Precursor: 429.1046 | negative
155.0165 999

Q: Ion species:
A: [M+Cl]-
Q: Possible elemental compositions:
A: C22H22N2O3S (+0.2 ppm), C30H18O (-1.4 ppm), C16H28Cl2N4OS (-2.3 ppm), C10H22F3N6O5P (+2.7 ppm), C19H20F6O2 (-3.9 ppm); 76 CHNOPSFCl formulas within 5 ppm
Q: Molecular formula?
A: C22H22N2O3S
Q: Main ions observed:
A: 155.0165 C7H7O2S-
Q: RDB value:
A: 13
Q: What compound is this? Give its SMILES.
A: Cc1ccc(COc2cccc(C=NNS(=O)(=O)c3ccc(C)cc3)c2)cc1
Q: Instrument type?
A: Orbitrap ID-X
Q: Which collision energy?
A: NCE 20
